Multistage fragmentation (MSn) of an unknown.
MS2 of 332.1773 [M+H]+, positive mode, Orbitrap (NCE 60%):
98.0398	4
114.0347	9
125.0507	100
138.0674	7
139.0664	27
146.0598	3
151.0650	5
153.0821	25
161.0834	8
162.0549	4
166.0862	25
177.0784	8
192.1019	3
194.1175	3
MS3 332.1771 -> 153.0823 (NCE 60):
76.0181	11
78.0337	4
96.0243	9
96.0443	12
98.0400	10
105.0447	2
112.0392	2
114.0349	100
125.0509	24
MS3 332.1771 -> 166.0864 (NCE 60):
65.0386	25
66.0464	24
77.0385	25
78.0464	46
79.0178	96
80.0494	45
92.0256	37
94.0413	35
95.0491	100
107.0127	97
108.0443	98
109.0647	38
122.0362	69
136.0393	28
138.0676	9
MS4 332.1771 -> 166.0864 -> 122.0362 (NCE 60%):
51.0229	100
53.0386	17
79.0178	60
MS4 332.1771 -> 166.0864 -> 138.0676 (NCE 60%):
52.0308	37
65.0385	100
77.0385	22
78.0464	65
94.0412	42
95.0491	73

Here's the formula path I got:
C18H23FN3O2+ -(C10H13NO2)-> C8H10FN2+
C18H23FN3O2+ -(C9H11FN2)-> C9H12NO2+ -(C2H6N)-> C7H6O2+
C18H23FN3O2+ -(C9H11FN2)-> C9H12NO2+ -(CH2N)-> C8H10O2+
Best-fit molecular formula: C18H22FN3O2. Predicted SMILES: COc1cc(OC)cc(N2CCCN(c3cccc(F)n3)CC2)c1.
